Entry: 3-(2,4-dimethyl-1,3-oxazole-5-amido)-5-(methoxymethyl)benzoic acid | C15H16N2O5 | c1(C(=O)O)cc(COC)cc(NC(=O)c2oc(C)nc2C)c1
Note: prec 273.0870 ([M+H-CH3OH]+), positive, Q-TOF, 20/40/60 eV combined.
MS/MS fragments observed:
mz,intensity
77.039,16
103.055,11
113.039,11
115.055,11
116.050,12
130.066,26
140.050,29
158.060,10
176.034,52
196.039,16
204.066,13
213.067,86
214.051,49
231.076,100
